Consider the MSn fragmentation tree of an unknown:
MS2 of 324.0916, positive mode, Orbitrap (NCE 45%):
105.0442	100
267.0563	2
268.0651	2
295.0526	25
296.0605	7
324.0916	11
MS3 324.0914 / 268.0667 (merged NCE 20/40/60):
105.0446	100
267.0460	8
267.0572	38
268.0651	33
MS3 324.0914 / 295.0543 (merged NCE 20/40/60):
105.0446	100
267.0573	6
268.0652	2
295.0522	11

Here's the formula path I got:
C16H14N5OS+, minus C2H5 gives C14H9N5OS+
1. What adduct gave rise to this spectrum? [M+H]+
2. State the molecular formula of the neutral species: C16H13N5OS
3. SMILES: CCOc1ccccc1-c1nn2c(-c3ccncc3)nnc2s1
